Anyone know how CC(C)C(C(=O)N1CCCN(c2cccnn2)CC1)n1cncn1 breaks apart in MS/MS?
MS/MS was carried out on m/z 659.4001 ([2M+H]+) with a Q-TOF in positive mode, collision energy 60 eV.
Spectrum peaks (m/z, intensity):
m/z: 122.072 Int.: 3 "C6H8N3+"
m/z: 136.087 Int.: 3 "C7H10N3+"
m/z: 162.107 Int.: 4
m/z: 177.116 Int.: 3
m/z: 179.131 Int.: 30 "C9H15N4+"
m/z: 205.110 Int.: 9 "C10H13N4O+"
m/z: 209.140 Int.: 7 "C10H17N4O+"
m/z: 261.173 Int.: 21 "C14H21N4O+"
m/z: 330.203 Int.: 100 "C16H24N7O+"
Collision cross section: 244.6
